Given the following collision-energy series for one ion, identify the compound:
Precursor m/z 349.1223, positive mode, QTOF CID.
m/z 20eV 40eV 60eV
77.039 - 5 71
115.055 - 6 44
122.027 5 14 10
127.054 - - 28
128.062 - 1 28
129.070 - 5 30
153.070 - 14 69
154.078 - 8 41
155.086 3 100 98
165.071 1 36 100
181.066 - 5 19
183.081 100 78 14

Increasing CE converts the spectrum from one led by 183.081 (C13H11O+) to one led by 165.071 (C13H9+).
Which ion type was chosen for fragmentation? [M+H]+
Assign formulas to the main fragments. 183.081 C13H11O+; 181.066 C13H9O+; 165.071 C13H9+; 155.086 C12H11+; 154.078 C12H10+; 153.070 C12H9+; 122.027 C3H8NO2S+; 77.039 C6H5+
Based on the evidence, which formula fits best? C17H20N2O4S
2D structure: CN(CC(=O)NCc1ccccc1Oc1ccccc1)S(C)(=O)=O
